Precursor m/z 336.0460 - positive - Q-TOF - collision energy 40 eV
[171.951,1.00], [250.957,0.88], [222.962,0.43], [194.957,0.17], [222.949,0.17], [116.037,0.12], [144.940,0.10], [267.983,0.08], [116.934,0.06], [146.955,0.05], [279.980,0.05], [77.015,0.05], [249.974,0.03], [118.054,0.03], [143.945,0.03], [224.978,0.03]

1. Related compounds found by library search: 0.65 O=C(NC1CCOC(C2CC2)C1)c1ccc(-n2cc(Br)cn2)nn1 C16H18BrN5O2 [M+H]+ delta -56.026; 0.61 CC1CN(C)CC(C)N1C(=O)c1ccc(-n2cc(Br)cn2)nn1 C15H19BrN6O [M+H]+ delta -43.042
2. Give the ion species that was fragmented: [M+H]+
3. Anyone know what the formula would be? C13H14BrN5O
4. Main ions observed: 267.983 C8H7BrN5O+; 250.957 C8H4BrN4O+; 249.974 C8H5BrN5+; 222.962 C7H4BrN4+; 146.955 C3H4BrN2+; 144.940 C3H2BrN2+; 77.015 C4HN2+
5. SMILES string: O=C(NCCC1CC1)c1ccc(-n2cc(Br)cn2)nn1
